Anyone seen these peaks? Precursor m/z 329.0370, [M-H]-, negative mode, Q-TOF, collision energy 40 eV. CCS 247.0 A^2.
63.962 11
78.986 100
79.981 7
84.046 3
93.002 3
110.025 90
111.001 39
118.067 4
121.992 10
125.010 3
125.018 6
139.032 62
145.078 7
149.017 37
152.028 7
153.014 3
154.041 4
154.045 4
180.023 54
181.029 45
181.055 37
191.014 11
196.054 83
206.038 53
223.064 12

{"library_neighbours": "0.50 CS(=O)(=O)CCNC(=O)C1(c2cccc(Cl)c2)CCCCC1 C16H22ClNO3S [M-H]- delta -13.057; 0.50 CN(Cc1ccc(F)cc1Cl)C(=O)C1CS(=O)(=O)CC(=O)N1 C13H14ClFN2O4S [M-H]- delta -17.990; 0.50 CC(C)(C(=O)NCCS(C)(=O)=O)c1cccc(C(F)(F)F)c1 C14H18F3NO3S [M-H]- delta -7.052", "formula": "C13H15ClN2O4S", "fragments": "223.064 C11H12ClN2O-, 206.038 C11H9ClNO-, 196.054 C10H11ClNO-, 180.023 C9H7ClNO-, 139.032 C8H8Cl-, 111.001 C6H4Cl-, 110.025 C5H4NO2-, 78.986 CH3O2S-", "smiles": "CN(Cc1ccc(Cl)cc1)C(=O)C1CS(=O)(=O)CC(=O)N1"}
